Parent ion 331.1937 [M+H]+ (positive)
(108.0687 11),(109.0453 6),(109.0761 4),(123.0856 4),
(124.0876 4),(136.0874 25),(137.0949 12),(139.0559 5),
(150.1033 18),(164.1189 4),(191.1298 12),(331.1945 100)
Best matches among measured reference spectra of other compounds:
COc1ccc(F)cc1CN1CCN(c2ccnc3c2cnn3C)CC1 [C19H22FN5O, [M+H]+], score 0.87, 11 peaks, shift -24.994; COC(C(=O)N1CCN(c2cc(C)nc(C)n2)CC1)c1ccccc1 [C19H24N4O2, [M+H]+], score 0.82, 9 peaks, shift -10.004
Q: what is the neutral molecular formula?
C18H23FN4O
Note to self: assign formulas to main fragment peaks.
139.0559 C8H8FO+; 136.0874 C7H10N3+; 109.0761 C6H9N2+; 109.0453 C7H6F+; 108.0687 C6H8N2+
Enter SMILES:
COc1ccc(F)cc1CN1CCN(c2cc(C)nc(C)n2)CC1
Which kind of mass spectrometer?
Bruker timsTOF Pro 2
Which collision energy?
stepped 20/40/60 eV
Collision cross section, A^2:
186.6
